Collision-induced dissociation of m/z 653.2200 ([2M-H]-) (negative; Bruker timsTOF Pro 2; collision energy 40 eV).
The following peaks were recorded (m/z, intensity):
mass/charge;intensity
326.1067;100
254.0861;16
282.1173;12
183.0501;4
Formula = C15H21NO5S
Fragments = 326.1067 C15H20NO5S-, 282.1173 C14H20NO3S-, 254.0861 C12H16NO3S-
Smiles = c1(C(=O)O)ccc(C(C)C)c(S(=O)(=O)N2CCC(O)C2C)c1
Name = rac-3-{[(2R,3R)-3-hydroxy-2-methylpyrrolidin-1-yl]sulfonyl}-4-(propan-2-yl)benzoic acid
